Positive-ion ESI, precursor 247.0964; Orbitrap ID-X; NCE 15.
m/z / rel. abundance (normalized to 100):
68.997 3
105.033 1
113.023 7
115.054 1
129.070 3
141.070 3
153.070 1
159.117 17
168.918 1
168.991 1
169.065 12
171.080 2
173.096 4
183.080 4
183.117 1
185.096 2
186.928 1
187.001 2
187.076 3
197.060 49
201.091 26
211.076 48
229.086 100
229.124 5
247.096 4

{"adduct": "[M+H]+", "neutral_mass": "246.0892", "precursor_ion": "C14H15O4+", "fragments": "229.086 C14H13O3+, 211.076 C14H11O2+, 201.091 C13H13O2+, 197.060 C13H9O2+, 159.117 C12H15+", "neutral_losses": "H2O (water) to 229.086, H4O2 (two waters) to 211.076, CH2O2 (formic acid (or H2O + CO)) to 201.091", "formula": "C14H14O4", "rdbe": "8", "class": "Kavalactones", "groups": "lactone, alcohol, methoxy, benzene ring", "smiles": "COC1=CC(=O)OC(C=Cc2ccccc2)C1O"}
